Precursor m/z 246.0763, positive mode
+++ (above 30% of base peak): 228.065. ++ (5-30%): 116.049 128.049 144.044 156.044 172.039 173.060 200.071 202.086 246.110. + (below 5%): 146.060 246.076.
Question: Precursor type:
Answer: [M+H]+
Question: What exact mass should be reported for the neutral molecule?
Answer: 245.0688
Question: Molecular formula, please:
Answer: C13H11NO4
Question: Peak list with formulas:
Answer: 228.065 C13H10NO3+; 172.039 C10H6NO2+; 144.044 C9H6NO+
Question: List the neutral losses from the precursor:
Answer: H2O (water) to 228.065
Question: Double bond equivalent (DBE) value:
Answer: 9
Question: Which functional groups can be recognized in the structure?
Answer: carboxylic acid, benzene ring
Question: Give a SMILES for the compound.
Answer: O=C(O)c1c[nH]cc1-c1ccc2c(c1)OCCO2
Question: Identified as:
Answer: 4-(2,3-dihydro-1,4-benzodioxin-6-yl)-1H-pyrrole-3-carboxylic acid
Question: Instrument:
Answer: Orbitrap ID-X
Question: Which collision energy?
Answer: stepped or merged NCE 20/30/60
